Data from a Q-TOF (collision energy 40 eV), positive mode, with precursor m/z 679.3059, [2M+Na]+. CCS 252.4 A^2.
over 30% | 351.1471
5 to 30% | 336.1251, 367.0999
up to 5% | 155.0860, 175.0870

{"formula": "C22H20N2O", "fragments": "351.1471 C22H20N2NaO+", "rdbe": "14", "smiles": "CC(NC(=O)Cc1c[nH]c2ccccc12)c1ccc2ccccc2c1"}
